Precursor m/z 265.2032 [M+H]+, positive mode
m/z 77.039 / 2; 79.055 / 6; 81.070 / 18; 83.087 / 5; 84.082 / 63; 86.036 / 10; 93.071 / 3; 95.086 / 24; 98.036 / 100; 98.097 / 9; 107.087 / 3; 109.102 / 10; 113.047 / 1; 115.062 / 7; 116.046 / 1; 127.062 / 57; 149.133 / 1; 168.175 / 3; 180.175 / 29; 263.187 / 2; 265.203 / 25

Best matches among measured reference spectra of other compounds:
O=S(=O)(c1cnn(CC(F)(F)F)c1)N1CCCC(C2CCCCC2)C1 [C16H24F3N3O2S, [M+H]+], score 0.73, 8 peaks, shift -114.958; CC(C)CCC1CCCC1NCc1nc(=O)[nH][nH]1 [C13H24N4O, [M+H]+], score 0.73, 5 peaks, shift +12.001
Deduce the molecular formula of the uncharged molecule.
C14H24N4O
Molecule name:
5-{[2-(2-cyclopentylethyl)pyrrolidin-1-yl]methyl}-2,3-dihydro-1H-1,2,4-triazol-3-one
2D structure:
O=c1nc(CN2CCCC2CCC2CCCC2)[nH][nH]1
Instrument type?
Bruker timsTOF Pro 2
CE:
40 eV
